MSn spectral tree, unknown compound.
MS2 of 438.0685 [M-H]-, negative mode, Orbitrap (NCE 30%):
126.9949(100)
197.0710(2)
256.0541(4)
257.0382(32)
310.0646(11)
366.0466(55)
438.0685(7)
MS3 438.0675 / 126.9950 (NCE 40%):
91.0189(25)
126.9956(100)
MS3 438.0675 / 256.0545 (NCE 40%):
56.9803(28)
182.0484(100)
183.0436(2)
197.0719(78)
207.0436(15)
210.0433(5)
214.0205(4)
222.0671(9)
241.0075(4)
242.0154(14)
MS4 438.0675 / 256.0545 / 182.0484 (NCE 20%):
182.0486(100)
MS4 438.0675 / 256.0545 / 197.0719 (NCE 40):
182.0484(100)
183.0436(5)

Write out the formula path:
C22H17ClN3O3S-, minus C16H13N3O2S gives C6H4ClO-
C22H17ClN3O3S-, minus C9H7ClO2 gives C13H10N3OS-, minus C2H4NS gives C11H6N2O-
C22H17ClN3O3S-, minus C9H7ClO2 gives C13H10N3OS-, minus CHNS gives C12H9N2O-
What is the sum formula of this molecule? C22H18ClN3O3S. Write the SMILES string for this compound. n1cccc2c1Sc1cc(NC(=O)C(C)Oc3cccc(Cl)c3)ccc1N(C)C2=O. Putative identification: 2-(3-chlorophenoxy)-N-(6-methyl-5-oxo-5,6-dihydropyrido[2,3-b][1,5]benzothiazepin-9-yl)propanamide.
